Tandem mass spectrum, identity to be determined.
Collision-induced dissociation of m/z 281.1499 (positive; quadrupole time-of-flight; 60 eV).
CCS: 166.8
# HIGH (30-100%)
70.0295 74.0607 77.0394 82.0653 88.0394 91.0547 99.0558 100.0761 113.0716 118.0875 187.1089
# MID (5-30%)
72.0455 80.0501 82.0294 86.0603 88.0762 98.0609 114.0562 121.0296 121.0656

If [M+H]+ is correct, the neutral compound is 281.1499 - 1.0073 = 280.1426 Da.
18 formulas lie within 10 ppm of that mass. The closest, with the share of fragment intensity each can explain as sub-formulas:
C14H20N2O4 +1.1 ppm, 100%
C11H21FN2O5 -3.0 ppm, 80%
C8H21N6O3P +4.8 ppm, 81%
C12H17FN6O -7.7 ppm, 89%
Since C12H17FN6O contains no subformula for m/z 118.0875, and C14H20N2O4 yields C5H12NO2+, the latter is preferred.
Since C14H20N2O4 explains more fragment intensity than any rival, it was chosen (+1.1 ppm, RDBE 6).
Identify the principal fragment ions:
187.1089 C8H15N2O3+, loss of C6H6O
118.0875 C5H12NO2+, loss of C9H9NO2
113.0716 C5H9N2O+, loss of C9H12O3
100.0761 C5H10NO+, loss of C9H11NO3; methylene-morpholinium
91.0547 C7H7+, loss of C7H14N2O4
88.0394 C3H6NO2+, loss of C11H15NO2
77.0394 C6H5+, loss of C8H16N2O4; phenyl
74.0607 C3H8NO+, loss of C11H13NO3
70.0295 C3H4NO+, loss of C11H17NO3
Here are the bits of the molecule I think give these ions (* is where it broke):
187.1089 *CCNC(=O)N1CCOC(CO)C1
118.0875 *N1CCOC(CO)C1
100.0761 *CC1CN(*)CCO1
88.0394 *OCCNC(*)=O
The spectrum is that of 2-(hydroxymethyl)-N-(2-phenoxyethyl)morpholine-4-carboxamide, C14H20N2O4, SMILES O=C(NCCOc1ccccc1)N1CCOC(CO)C1.
